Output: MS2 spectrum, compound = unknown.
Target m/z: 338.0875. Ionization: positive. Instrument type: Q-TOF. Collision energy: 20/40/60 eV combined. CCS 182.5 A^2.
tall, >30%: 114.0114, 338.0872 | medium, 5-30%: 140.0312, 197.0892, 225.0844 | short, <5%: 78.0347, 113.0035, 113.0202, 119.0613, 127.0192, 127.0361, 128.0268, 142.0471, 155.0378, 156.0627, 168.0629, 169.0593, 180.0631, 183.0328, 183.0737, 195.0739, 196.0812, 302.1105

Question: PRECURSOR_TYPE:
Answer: [M+H]+
Question: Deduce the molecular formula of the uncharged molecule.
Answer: C16H14ClF2N3O
Question: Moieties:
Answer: amide; aniline nitrogen; benzene ring; pyridine; piperazine; aryl fluoride; aryl chloride
Question: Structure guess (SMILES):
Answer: O=C(c1ccncc1Cl)N1CCN(c2cccc(F)c2F)CC1
